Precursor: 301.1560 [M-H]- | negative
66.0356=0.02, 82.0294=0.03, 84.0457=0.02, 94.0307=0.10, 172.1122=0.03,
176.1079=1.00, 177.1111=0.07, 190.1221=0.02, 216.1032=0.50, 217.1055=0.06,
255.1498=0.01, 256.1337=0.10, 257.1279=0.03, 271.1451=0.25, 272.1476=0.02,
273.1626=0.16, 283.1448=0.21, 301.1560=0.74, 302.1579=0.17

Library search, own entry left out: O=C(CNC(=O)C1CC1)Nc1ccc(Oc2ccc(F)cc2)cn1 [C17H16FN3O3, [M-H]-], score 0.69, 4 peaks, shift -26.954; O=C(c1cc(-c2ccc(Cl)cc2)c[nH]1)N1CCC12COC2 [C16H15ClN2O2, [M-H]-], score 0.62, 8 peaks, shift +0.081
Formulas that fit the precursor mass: C17H22N2O3 (+0.8 ppm), C14H23FN2O4 (-3.0 ppm), C12H22F4N2O2 (+5.1 ppm); 21 CHNOPSFCl formulas within 10 ppm
Composition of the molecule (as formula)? C17H22N2O3
Label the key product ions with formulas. 283.1448 C17H19N2O2-, 273.1626 C16H21N2O2-, 271.1451 C16H19N2O2-, 216.1032 C13H14NO2-, 176.1079 C11H14NO-
Functional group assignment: amide; alcohol; benzene ring; alkyne
Any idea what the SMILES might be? CC(C)(C)c1ccc(C(=O)NCC(=O)NCC#CCO)cc1
What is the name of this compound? 2-[(4-tert-butylphenyl)formamido]-N-(4-hydroxybut-2-yn-1-yl)acetamide
Which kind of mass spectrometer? Bruker timsTOF Pro 2
Which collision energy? 20 eV
Collision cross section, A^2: 181.5
